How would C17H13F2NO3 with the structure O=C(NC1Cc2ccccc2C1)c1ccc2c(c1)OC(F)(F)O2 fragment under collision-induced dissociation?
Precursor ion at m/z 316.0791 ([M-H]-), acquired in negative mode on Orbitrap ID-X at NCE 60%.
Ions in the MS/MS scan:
≤ 5 %: 41.003 [C2HO-], 63.024 [C5H3-], 93.014 [C6H2F-], 134.025 [C7H4NO2-] | 5–30 %: 62.988 [CFO2-] | > 30 %: 41.998 [CNO-], 65.003 [C4HO-], 91.019 [C6H3O-]
